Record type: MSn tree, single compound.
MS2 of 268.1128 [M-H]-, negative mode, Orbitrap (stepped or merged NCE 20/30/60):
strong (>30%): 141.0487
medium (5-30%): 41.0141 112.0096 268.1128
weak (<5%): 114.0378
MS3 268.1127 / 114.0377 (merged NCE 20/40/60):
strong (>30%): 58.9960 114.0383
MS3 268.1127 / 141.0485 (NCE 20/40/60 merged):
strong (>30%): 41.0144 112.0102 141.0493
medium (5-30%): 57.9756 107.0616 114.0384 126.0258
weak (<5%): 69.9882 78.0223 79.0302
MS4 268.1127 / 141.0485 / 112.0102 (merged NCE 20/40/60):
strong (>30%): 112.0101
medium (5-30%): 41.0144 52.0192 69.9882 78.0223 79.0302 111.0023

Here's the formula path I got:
C12H18N3O2S-, minus C7H10N2O2 gives C5H8NS-
C12H18N3O2S-, minus C6H9NO2 gives C6H9N2S-, minus C2H5 gives C4H4N2S-
Q: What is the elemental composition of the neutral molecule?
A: C12H19N3O2S
Q: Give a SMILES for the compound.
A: CCc1nc(NC(=O)NCC2CCCO2)sc1C
